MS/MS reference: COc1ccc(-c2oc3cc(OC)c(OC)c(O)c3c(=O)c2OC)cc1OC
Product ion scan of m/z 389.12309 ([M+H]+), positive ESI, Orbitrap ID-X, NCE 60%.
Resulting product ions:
373.09170, 22 = C19H17O8+ / 359.07596, 14 = C18H15O8+ / 341.06546, 14 = C18H13O7+ / 331.08108, 100 = C17H15O7+ / 327.04950, 14 = C17H11O7+ / 325.07053, 14 = C18H13O6+ / 316.05774, 20 / 313.07080, 68 = C17H13O6+ / 298.04694, 11 / 297.07599, 28 = C17H13O5+ / 288.06271, 13 / 285.07571, 25
